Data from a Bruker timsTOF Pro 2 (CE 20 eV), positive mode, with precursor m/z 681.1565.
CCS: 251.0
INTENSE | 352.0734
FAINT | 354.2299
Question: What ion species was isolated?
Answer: [2M+Na]+
Question: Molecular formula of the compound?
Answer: C16H15N3O3S
